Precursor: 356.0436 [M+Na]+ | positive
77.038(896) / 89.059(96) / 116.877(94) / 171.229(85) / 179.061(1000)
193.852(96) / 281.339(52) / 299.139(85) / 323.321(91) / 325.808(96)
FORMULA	C11H13F2N5OS2
SMILES	Cc1cnc(C(C)CNC(=O)Nc2nnc(C(F)F)s2)s1
INSTRUMENT	Bruker timsTOF Pro 2
COLLISION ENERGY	stepped 20/40/60 eV
CCS	262.9
